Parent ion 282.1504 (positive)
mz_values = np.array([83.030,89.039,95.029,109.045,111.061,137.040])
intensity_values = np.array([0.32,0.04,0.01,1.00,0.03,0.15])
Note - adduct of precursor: [M+H]+. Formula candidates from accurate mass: C8H20FN7OS (-1.0 ppm), C15H20FNO3 (+1.4 ppm), C12H25Cl2N3 (+2.0 ppm), C10H24ClN5S (-3.5 ppm); 16 CHNOPSFCl formulas within 10 ppm. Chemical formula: C15H20FNO3. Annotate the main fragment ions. 137.040 C8H6FO+; 109.045 C7H6F+; 89.039 C7H5+. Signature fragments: 109.045 = fluorobenzyl. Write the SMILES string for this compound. c1cc(F)cc(C)c1C(=O)NC(CC)(CC)CC(=O)O. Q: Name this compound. 3-ethyl-3-[(4-fluoro-2-methylphenyl)formamido]pentanoic acid. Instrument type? Bruker timsTOF Pro 2. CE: 60 eV. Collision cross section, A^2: 233.2.
